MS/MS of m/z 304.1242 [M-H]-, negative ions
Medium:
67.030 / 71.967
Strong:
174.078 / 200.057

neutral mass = 305.1310
formula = C14H19N5OS
precursor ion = C14H18N5OS-
fragments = 200.057 C9H6N5O-; 174.078 C8H8N5-; 71.967 C2OS-
smiles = Cc1cccc(-c2nc(NC(=O)CSC(C)(C)C)n[nH]2)n1
instrument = Orbitrap ID-X
collision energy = NCE 60%
